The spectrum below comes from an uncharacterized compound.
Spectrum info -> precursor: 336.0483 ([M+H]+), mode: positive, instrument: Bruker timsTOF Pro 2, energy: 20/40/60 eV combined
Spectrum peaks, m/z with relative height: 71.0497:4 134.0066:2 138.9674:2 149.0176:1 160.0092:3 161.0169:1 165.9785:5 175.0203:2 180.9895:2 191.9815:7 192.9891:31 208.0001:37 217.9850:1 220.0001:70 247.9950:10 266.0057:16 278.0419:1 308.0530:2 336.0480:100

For [M+H]+ the neutral molecule weighs 336.0483 - 1.0073 = 335.0410.
formula_candidates=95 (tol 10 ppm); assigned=C14H13N3O3S2; error=+3.6 ppm; rdbe=10
Top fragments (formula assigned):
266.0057 C10H8N3O2S2+, loss of C4H6O
247.9950 C10H6N3OS2+, loss of C4H8O2
220.0001 C9H6N3S2+, loss of C5H8O3
208.0001 C8H6N3S2+, loss of C6H8O3
192.9891 C8H5N2S2+, loss of C6H9NO3
The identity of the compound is O=C(COC1CCOC1)Nc1nc2ccc3scnc3c2s1, formula C14H13N3O3S2.
